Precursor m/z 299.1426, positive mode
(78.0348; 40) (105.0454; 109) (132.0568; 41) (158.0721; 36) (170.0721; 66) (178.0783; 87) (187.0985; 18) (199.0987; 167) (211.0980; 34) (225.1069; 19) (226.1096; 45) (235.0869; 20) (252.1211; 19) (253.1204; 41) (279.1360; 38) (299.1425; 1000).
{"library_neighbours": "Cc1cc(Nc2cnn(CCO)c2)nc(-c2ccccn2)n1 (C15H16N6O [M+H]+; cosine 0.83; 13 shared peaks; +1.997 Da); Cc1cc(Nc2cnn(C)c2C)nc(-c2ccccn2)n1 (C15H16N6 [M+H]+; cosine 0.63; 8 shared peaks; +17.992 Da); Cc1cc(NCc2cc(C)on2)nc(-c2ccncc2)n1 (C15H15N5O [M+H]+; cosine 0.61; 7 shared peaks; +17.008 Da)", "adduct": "[M+H]+", "formula": "C15H15FN6", "fragments": "279.1360 C15H15N6+, 253.1204 C13H13N6+, 170.0721 C10H8N3+, 158.0721 C9H8N3+, 78.0348 C5H4N+", "smiles": "Cc1cc(Nc2cnn(CCF)c2)nc(-c2ccccn2)n1", "name": "N-[1-(2-fluoroethyl)-1H-pyrazol-4-yl]-6-methyl-2-(pyridin-2-yl)pyrimidin-4-amine", "instrument": "Bruker timsTOF Pro 2", "collision_energy": "20/40/60 eV combined"}
